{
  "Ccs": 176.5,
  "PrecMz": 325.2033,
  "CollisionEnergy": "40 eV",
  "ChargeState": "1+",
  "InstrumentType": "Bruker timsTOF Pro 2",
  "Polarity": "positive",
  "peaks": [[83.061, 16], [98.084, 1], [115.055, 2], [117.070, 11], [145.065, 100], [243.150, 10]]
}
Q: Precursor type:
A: [M+H]+
Q: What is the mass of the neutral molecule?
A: 324.1950
Q: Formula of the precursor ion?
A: C19H25N4O+
Q: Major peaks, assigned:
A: 243.150 C15H19N2O+, 145.065 C10H9O+, 117.070 C9H9+, 83.061 C4H7N2+
Q: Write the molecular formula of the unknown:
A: C19H24N4O
Q: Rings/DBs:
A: 10
Q: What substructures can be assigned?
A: amide, tertiary amine, benzene ring, piperazine, imidazole
Q: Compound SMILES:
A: CN1CCN(C(=O)c2cccc3c2CCC3)CC1c1nccn1C
Q: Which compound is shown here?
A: 4-(2,3-dihydro-1H-indene-4-carbonyl)-1-methyl-2-(1-methyl-1H-imidazol-2-yl)piperazine
